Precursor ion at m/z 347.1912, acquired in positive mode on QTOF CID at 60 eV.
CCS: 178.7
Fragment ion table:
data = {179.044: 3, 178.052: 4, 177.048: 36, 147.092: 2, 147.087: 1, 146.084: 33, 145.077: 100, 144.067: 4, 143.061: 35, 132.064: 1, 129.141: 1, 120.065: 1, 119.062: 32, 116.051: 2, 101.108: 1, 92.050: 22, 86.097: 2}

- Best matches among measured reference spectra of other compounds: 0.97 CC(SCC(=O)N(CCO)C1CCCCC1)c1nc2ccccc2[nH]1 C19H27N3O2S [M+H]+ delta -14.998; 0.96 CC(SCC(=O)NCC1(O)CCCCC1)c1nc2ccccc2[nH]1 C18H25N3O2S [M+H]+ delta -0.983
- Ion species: [M+H]+
- Candidate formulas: C18H26N4OS (+3.4 ppm), C10H22F4N8O (-3.9 ppm), C11H23FN10S (+7.9 ppm); 38 CHNOPSFCl formulas within 10 ppm
- Assigned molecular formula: C18H26N4OS
- Which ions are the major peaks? 177.048 C9H9N2S+; 145.077 C9H9N2+; 143.061 C9H7N2+
- Proposed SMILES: C1CN(CC)CCCN1C(=O)CSC(C)c1nc2ccccc2[nH]1
- Can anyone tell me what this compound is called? 2-{[1-(1H-1,3-benzodiazol-2-yl)ethyl]sulfanyl}-1-(4-ethyl-1,4-diazepan-1-yl)ethan-1-one
